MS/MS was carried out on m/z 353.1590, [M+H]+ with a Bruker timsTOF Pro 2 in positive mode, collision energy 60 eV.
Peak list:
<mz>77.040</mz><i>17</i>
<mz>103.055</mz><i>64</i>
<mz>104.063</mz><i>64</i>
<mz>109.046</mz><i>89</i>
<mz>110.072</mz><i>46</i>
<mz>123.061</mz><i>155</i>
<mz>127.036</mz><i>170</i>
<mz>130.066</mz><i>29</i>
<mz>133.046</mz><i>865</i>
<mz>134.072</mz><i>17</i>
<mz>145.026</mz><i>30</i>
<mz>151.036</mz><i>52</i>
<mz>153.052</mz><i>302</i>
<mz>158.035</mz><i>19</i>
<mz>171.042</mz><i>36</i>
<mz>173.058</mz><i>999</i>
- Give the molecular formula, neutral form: C17H19F3N4O
- Give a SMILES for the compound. Cc1cc(C(F)(F)F)ccc1CNC1CCN(c2cnn(C)c2)C1=O
